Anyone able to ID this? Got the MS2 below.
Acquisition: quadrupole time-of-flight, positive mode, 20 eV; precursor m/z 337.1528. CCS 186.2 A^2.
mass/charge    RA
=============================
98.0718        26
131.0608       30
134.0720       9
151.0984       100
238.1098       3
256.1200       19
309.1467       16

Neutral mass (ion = [M+H]+): 337.1528 - 1.0073 = 336.1455 Da.
51 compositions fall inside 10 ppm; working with C16H16N8O (+2.4 ppm; RDBE 13).
Proposed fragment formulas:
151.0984 C7H11N4+, loss of C9H6N4O
134.0720 C7H8N3+, loss of C9H9N5O
98.0718 C4H8N3+, loss of C12H9N5O
Substructure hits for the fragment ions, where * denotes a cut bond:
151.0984 *Nc1cc(C)nn1CCC#N
134.0720 *c1cc(C)nn1CCC#N
98.0718 *Nc1cc(C)nn1*
Everything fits N-[1-(2-cyanoethyl)-3-methyl-1H-pyrazol-5-yl]-2-[4-(1H-1,2,3,4-tetrazol-1-yl)phenyl]acetamide, C16H16N8O, SMILES Cc1cc(NC(=O)Cc2ccc(-n3cnnn3)cc2)n(CCC#N)n1.
